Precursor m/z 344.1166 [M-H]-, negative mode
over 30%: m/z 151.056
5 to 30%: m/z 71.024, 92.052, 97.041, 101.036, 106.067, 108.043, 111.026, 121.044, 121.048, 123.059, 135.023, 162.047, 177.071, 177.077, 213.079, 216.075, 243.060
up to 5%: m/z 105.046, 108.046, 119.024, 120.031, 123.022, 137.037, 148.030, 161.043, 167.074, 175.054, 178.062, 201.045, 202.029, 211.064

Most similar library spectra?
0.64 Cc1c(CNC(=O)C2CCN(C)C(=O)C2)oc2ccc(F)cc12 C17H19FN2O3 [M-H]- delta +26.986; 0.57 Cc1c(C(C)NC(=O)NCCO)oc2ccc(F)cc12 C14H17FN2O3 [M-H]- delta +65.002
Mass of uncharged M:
345.1237
Formulas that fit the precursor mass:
C10H24ClN5O4S (+0.4 ppm), C16H16FN5O3 (+0.5 ppm), C14H13F2N9 (-6.7 ppm), C12H22ClF2N3O4 (-8.2 ppm), C13H20FN5O3S (-9.3 ppm); 62 CHNOPSFCl formulas within 10 ppm
Molecular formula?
C16H16FN5O3
Q: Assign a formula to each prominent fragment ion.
151.056 C9H8FO-, 120.031 C4H2N5-
Predicted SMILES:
Cc1c(C(C)NC(=O)c2cn(CC(N)=O)nn2)oc2ccc(F)cc12
Instrument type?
Bruker timsTOF Pro 2
CE:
60 eV
Collision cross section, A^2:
194.1
